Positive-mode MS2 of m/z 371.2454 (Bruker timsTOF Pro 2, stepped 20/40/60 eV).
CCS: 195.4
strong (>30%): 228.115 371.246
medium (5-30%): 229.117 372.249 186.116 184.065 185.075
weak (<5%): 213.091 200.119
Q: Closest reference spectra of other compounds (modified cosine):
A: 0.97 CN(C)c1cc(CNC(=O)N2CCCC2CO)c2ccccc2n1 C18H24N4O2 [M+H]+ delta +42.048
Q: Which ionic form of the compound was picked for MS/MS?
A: [M+H]+
Q: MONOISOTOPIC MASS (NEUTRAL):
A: 370.2369
Q: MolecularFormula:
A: C21H30N4O2
Q: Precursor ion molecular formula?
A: C21H31N4O2+
Q: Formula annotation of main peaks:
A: 228.115 C13H14N3O+, 186.116 C12H14N2+, 184.065 C11H8N2O+
Q: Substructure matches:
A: urea; benzene ring; pyridine; morpholine
Q: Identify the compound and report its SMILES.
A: CC(C)CC1COCCN1C(=O)NCc1cc(N(C)C)nc2ccccc12
Q: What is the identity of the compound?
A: N-{[2-(dimethylamino)quinolin-4-yl]methyl}-3-(2-methylpropyl)morpholine-4-carboxamide
